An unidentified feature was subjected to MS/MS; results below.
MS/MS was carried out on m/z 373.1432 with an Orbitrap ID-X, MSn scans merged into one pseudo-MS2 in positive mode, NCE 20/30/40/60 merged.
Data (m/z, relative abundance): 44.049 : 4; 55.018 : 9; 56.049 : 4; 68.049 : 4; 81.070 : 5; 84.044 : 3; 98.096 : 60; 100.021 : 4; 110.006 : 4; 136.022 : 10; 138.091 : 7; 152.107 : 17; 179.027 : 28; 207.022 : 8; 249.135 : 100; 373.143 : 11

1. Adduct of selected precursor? [M+H]+
2. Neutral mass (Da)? 372.1368
3. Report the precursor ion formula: C17H21N6O2S+
4. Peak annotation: 179.027 C8H7N2OS+, 152.107 C9H14NO+, 98.096 C6H12N+
5. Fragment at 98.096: C6H12N+
6. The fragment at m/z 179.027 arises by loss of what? C9H14N4O
7. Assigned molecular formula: C17H20N6O2S
8. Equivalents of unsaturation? 11
9. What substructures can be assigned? amide, piperidine, thiophene
10. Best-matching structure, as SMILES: O=C(CCc1nc(-c2cccs2)no1)N1CCC(Cn2ccnn2)CC1
